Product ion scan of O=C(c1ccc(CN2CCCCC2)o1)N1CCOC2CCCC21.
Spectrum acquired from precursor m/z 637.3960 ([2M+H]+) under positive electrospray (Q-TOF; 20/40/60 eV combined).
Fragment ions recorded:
81.0333:18[C5H5O+] 206.1077:3 206.1167:5[C12H16NO2+] 234.1136:77[C13H16NO3+] 319.2009:100[C18H27N2O3+]
